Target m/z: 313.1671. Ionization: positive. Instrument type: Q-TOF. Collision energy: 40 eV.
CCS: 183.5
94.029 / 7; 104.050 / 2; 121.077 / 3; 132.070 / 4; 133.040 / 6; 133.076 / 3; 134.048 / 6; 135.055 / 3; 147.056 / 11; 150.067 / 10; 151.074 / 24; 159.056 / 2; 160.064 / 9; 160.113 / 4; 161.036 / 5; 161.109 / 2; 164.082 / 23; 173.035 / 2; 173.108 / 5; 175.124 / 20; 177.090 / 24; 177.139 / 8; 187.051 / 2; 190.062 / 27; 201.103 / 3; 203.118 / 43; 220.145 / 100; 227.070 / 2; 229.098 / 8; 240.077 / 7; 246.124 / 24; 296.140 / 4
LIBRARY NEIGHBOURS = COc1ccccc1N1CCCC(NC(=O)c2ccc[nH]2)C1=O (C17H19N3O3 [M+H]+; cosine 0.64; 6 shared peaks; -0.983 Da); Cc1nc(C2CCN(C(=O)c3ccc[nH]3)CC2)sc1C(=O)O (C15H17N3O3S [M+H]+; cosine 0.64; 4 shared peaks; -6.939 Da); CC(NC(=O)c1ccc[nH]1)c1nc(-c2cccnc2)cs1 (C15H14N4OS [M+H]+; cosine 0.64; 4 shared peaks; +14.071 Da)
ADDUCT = [M+H]+
CANDIDATE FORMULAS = C11H26Cl2N6 (+0.7 ppm), C14H29FO2S2 (+1.7 ppm), C17H20N4O2 (+3.8 ppm), C12H18F2N8 (-7.8 ppm), C22H20N2 (-9.1 ppm); 30 CHNOPSFCl formulas within 10 ppm
FORMULA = C17H20N4O2
NAME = N-[4-carbamoyl-3-(piperidin-1-yl)phenyl]-1H-pyrrole-2-carboxamide
SMILES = NC(=O)c1ccc(NC(=O)c2ccc[nH]2)cc1N1CCCCC1
